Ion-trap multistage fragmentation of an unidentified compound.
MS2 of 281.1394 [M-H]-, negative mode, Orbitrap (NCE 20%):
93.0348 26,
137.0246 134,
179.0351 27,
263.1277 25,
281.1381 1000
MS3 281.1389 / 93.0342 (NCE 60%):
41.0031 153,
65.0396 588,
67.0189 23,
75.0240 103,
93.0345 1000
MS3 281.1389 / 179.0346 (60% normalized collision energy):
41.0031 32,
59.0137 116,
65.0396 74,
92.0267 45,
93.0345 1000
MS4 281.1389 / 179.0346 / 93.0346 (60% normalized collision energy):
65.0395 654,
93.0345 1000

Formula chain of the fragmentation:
C15H21O5-, minus C9H16O4 gives C6H5O-
C15H21O5-, minus C6H14O gives C9H7O4-, minus C3H2O3 gives C6H5O-
{"formula": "C15H22O5", "np_class": "Terpenoids; Sesquiterpenoids; Bisabolane sesquiterpenoids", "name": "12-Hydroxysydonic acid", "smiles": "CC(CO)CCCC(C)(O)c1ccc(C(=O)O)cc1O"}
